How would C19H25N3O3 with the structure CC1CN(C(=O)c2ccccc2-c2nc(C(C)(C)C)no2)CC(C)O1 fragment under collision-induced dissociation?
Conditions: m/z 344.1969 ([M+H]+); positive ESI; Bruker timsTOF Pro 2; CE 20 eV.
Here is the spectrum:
**intense, over 30%** 229.098 [C13H13N2O2+] 344.197 [C19H26N3O3+]
**moderate, 5 to 30%** 173.035 [C9H5N2O2+] 246.114
